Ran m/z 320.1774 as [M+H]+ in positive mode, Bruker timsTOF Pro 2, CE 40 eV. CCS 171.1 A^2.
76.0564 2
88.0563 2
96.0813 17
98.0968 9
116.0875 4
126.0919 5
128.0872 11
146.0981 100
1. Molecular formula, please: C17H22FN3O2
2. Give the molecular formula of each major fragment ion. 146.0981 C7H13FNO+, 128.0872 C7H11FN+, 126.0919 C7H12NO+, 98.0968 C6H12N+, 96.0813 C6H10N+
3. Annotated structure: Cc1ccccc1Cc1noc(CN2CCCC(F)(CO)C2)n1
